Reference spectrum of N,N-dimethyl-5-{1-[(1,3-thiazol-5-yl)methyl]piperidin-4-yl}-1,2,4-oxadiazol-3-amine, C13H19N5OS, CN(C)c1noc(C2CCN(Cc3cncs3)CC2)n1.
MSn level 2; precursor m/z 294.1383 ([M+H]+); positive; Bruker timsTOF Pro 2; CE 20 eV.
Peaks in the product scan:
98.0066|18%; 179.0645|6%; 181.0804|2%; 195.1247|4%; 209.0749|100%; 209.1406|4%; 294.1389|52%
